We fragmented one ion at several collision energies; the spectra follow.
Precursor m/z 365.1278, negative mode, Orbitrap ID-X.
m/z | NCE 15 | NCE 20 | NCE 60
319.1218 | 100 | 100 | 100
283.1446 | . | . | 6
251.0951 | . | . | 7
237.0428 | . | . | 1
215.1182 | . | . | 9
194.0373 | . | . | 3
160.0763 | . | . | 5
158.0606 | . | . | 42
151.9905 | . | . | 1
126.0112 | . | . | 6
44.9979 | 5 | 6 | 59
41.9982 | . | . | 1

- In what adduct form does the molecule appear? [M+HCOO]-
- What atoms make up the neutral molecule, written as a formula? C17H21ClN2O2
- SMILES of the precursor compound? C1CCCC(NC(=O)c2cc(NC(=O)C3CC3)ccc2Cl)C1
